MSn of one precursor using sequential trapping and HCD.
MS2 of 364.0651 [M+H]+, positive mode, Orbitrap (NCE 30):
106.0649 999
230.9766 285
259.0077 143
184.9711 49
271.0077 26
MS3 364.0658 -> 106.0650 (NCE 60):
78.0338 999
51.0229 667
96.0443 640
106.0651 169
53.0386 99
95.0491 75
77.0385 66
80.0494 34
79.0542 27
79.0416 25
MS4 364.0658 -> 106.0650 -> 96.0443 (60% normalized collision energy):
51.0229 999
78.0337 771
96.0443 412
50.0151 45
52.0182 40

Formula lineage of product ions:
C16H19BrN3O2+ -(C9H11BrN2O2)-> C7H8N+
Question: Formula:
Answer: C16H18BrN3O2
Question: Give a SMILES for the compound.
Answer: CCOC(=O)c1nc(N(C)CCc2ccccn2)ccc1Br
